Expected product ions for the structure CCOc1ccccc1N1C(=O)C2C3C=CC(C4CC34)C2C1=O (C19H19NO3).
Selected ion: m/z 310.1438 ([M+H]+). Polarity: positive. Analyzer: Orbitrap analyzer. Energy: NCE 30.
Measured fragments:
168.102   2, 172.040   16 [C10H6NO2+], 190.050   71 [C10H8NO3+], 200.071   8 [C12H10NO2+], 209.038   2, 218.081   100 [C12H12NO3+], 310.144   2 [C19H20NO3+]
